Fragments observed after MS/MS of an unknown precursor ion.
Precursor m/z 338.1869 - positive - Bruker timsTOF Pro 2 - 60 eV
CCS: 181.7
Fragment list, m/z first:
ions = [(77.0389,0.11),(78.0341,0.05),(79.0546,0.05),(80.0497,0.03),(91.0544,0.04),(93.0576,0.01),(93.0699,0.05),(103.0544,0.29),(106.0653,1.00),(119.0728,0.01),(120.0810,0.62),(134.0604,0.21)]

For [M+H]+ the neutral molecule weighs 338.1869 - 1.0073 = 337.1796.
Note: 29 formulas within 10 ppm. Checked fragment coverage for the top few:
C17H24FN3O3 -1.6 ppm, 100%
C20H23N3O2 +1.8 ppm, 100%
C18H28NO3P -3.1 ppm, 100%
C15H24ClN7 +4.3 ppm, 100%
NOTE: C20H23N3O2 and C15H24ClN7 tie on coverage -> reporting C20H23N3O2 (+1.8 ppm, RDBE 11)
Formulas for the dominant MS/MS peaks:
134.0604 C8H8NO+, loss of C12H16N2O
120.0810 C8H10N+, loss of C12H14N2O2; phenylalanine immonium
106.0653 C7H8N+, loss of C13H16N2O2
103.0544 C8H7+, loss of C12H17N3O2
93.0699 C7H9+, loss of C13H15N3O2
78.0341 C5H4N+, loss of C15H20N2O2
77.0389 C6H5+, loss of C14H19N3O2; phenyl
Cleavage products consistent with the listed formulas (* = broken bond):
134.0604 *C(=O)CCc1ccncc1
120.0810 *NC(*)Cc1ccccc1
106.0653 *CCc1ccncc1
103.0544 *C(*)Cc1ccccc1
The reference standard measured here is N-cyclopropyl-3-phenyl-2-[3-(pyridin-4-yl)propanamido]propanamide, C20H23N3O2, N(C(=O)CCc1ccncc1)C(Cc1ccccc1)C(=O)NC1CC1.
